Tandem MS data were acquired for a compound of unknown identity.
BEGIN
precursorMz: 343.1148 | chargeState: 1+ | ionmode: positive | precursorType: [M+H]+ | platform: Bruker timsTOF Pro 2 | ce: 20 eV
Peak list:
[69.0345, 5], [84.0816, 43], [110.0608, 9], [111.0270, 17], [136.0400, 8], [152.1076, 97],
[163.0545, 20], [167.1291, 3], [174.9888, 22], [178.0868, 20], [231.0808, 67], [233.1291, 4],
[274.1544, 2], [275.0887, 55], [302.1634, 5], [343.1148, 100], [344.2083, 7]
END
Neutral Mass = 342.1072
Precursor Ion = C15H23N2O3S2+
Fragments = 275.0887 C11H19N2O2S2+; 231.0808 C9H15N2O3S+; 174.9888 C6H7O2S2+; 152.1076 C9H14NO+; 111.0270 C6H7S+; 110.0608 C6H8NO+; 84.0816 C5H10N+; 69.0345 C4H5O+
Diagnostic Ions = 84.0816 = tetrahydropyridinium (piperidine type)
Formula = C15H22N2O3S2
Rdbe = 6
Groups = amide, sulfonamide, piperidine, thiophene
Smiles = Cc1cc(C)c(S(=O)(=O)NC2CCN(C(=O)C3CC3)CC2)s1
Name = N-(1-cyclopropanecarbonylpiperidin-4-yl)-3,5-dimethylthiophene-2-sulfonamide
